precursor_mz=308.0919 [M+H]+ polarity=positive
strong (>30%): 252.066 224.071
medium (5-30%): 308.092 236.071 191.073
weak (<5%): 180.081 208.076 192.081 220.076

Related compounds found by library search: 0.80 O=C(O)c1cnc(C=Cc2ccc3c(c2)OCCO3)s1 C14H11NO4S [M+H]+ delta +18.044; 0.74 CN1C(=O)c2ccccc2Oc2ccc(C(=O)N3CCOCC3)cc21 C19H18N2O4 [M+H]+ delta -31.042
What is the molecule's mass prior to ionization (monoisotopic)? 307.0845
Which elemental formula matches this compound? C18H13NO4
What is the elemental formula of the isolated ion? C18H14NO4+
Top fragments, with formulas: 252.066 C15H10NO3+, 236.071 C15H10NO2+, 208.076 C14H10NO+, 191.073 C14H9N+
Functional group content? carboxylic acid; benzene ring; pyridine
Write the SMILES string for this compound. O=C(O)c1cc(-c2ccc3c(c2)OCCO3)nc2ccccc12
Which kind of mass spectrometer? Orbitrap ID-X
Which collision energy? 60% (normalized)
